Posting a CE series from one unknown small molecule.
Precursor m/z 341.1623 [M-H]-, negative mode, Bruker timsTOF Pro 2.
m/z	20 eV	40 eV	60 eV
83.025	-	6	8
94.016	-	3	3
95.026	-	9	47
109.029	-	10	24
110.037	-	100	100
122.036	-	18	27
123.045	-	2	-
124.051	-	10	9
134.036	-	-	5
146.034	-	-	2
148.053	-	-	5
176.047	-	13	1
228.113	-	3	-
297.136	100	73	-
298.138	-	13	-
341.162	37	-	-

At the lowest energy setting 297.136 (C16H17N4O2-) is the base peak; at the highest, 110.037 (C4H4N3O-) is.
Note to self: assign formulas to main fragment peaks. 297.136 C16H17N4O2-; 176.047 C8H6N3O2-; 124.051 C5H6N3O-; 122.036 C5H4N3O-; 110.037 C4H4N3O-; 95.026 C4H3N2O-
What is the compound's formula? C18H22N4O3
Structure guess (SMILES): CN1C(=O)CC(CNc2cncc(OCCO)n2)C1c1ccccc1
